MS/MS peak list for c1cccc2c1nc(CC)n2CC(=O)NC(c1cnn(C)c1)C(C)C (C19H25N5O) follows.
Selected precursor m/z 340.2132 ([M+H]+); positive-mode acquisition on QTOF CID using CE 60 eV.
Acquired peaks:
83.061:55 92.050:61 94.065:31 95.061:437 109.076:57 119.061:87 131.061:129 132.068:234 137.108:125 144.069:61 145.076:205 146.084:76 147.092:993 159.092:999 187.087:81 204.114:300
Collision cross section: 187.1
